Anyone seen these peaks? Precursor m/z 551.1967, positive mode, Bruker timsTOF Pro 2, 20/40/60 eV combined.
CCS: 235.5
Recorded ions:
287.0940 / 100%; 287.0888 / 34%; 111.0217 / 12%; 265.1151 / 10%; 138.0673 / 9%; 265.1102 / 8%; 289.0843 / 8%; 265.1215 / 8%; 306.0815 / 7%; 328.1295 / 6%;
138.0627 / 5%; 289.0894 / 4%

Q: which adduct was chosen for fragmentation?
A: [2M+Na]+
Q: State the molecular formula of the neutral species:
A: C12H16N4OS
Q: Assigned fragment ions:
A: 287.0940 C12H16N4NaOS+; 138.0673 C6H8N3O+
Q: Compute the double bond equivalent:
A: 7
Q: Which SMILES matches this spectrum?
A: CCn1cc(NC(=O)NC(C)c2cccs2)cn1
